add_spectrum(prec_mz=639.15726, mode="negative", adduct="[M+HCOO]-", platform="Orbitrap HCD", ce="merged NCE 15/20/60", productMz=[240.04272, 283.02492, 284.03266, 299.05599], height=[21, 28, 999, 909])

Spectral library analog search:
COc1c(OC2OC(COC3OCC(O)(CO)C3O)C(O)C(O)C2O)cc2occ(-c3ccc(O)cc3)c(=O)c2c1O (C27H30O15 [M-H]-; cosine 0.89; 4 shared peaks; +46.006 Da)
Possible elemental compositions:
C14H28F6N10O5S2 (+0.1 ppm), C27H30O15 (+1.0 ppm), C17H37Cl2N10O3PS2 (-2.6 ppm), C21H23F5N8O7 (-3.2 ppm); 451 CHNOPSFCl formulas within 5 ppm
Give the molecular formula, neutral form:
C27H30O15
Molecular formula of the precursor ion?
C28H31O17-
Top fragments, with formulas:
299.05599 C16H11O6-, 284.03266 C15H8O6-
The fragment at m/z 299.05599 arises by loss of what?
C12H20O11
Which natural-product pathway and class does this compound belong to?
Shikimates and Phenylpropanoids > Isoflavonoids > Isoflavones
Inferred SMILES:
COc1c(OC2OC(COC3OCC(O)C(O)C3O)C(O)C(O)C2O)cc2occ(-c3ccc(O)cc3)c(=O)c2c1O
What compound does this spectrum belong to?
Tectorigenin 7-O-xylosylglucoside
Family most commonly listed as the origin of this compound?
Fabaceae
